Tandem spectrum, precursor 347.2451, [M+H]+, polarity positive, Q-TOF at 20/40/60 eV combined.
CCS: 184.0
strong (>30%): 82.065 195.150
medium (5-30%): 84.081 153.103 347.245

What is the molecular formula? C19H30N4O2
Compound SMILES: CN(C)Cc1cc(OC2CCN(CC(=O)NCC3CCC3)C2)ccn1
